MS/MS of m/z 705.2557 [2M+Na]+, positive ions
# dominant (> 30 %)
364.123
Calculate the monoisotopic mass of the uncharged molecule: 341.1340
What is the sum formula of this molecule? C19H17F2N3O
Label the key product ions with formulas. 364.123 C19H17F2N3NaO+
Instrument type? Bruker timsTOF Pro 2
Which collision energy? 20 eV
CCS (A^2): 251.3
